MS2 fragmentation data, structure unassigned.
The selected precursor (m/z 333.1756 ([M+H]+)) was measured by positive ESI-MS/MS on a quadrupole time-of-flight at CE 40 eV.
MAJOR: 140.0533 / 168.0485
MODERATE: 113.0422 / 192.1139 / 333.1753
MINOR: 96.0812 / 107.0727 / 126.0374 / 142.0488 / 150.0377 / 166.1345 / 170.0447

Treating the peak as [M+H]+ leaves a neutral of 333.1756 - 1.0073 = 332.1683 Da.
Exam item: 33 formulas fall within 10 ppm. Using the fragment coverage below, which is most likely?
C14H25FN4O2S +0.3 ppm, 98%
C15H29N2O2PS -1.2 ppm, 85%
C16H29ClN2OS -1.8 ppm, 82%
C17H24N4OS +3.7 ppm, 95%
C14H28N4OS2 -6.4 ppm, 83%
Rather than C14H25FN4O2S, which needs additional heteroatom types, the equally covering C17H24N4OS is selected (+3.7 ppm, RDBE 8).
Fragment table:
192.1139 C10H14N3O+, loss of C7H11NS
168.0485 C8H10NOS+, loss of C9H15N3
150.0377 C8H8NS+, loss of C9H17N3O
140.0533 C7H10NS+, loss of C10H15N3O
96.0812 C6H10N+, loss of C11H15N3OS
Compound: 1-(4-tert-butyl-1,3-thiazole-5-carbonyl)-3-(1-methyl-1H-imidazol-2-yl)piperidine. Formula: C17H24N4OS. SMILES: Cn1ccnc1C1CCCN(C(=O)c2scnc2C(C)(C)C)C1.
